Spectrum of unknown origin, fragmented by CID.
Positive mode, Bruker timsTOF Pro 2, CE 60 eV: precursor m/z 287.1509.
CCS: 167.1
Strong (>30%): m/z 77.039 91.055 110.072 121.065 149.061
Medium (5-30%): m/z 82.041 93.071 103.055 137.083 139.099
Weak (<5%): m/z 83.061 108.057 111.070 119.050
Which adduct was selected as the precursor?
[M+H]+
Determine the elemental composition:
C15H18N4O2
Structural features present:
amide; phenol; benzene ring; pyrrolidine
Can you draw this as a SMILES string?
Cc1ccc(C(=O)N2CCC(c3nnc[nH]3)C2)c(O)c1C
